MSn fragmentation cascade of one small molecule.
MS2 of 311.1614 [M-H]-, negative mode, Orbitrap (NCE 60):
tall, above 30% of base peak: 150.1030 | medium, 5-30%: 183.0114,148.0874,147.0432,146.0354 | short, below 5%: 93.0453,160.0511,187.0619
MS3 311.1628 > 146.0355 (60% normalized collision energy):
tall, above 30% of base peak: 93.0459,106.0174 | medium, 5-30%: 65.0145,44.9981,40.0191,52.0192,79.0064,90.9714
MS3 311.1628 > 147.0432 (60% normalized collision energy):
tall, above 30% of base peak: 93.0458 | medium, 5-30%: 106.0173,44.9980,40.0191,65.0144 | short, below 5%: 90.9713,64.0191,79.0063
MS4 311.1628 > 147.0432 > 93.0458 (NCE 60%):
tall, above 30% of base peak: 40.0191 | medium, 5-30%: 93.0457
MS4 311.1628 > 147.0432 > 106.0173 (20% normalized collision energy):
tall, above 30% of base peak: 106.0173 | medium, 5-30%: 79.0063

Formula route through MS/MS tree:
C16H19N6O- -(C9H15N3)-> C7H4N3O-
{"formula": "C16H20N6O", "smiles": "c1cc(OC)nc2nc(CN3CCC(c4ncc[nH]4)CC3)[nH]c12"}
